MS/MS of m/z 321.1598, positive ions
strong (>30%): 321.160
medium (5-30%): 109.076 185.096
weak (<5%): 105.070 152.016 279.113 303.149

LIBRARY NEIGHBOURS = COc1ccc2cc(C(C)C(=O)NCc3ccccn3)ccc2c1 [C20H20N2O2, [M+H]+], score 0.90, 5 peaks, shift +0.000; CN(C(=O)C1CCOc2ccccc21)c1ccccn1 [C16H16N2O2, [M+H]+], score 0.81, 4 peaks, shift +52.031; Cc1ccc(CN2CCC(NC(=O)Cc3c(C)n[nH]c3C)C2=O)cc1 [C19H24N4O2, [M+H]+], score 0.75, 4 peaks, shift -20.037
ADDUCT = [M+H]+
FORMULA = C20H20N2O2
FRAGMENTS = 279.113 C17H15N2O2+
RDBE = 12
GROUPS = amide, benzene ring, pyridine
SMILES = Cc1ccc2c(NC(=O)c3ccc(OC(C)C)cc3)cccc2n1
NAME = 4-isopropoxy-N-(2-methylquinolin-5-yl)benzamide
INSTRUMENT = Orbitrap ID-X
COLLISION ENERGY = NCE 20%
